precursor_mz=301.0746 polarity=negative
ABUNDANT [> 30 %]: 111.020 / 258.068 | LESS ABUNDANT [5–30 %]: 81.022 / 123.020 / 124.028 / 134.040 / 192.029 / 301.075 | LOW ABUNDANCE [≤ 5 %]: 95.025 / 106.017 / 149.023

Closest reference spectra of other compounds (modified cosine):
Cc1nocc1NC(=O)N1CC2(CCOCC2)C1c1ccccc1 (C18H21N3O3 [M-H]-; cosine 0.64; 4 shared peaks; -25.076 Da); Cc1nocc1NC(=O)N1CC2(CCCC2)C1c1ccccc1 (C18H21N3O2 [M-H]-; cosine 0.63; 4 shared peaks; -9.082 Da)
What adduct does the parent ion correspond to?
[M-H]-
Top-ranked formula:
C14H11FN4O3
Proposed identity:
1-({3-[(3-fluorophenyl)methyl]-1,2,4-oxadiazol-5-yl}methyl)-1,2,3,4-tetrahydropyrimidine-2,4-dione
Q: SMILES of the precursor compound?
O=c1ccn(Cc2nc(Cc3cccc(F)c3)no2)c(=O)[nH]1
Which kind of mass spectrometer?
Bruker timsTOF Pro 2
Collision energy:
20/40/60 eV combined
CCS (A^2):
174.0
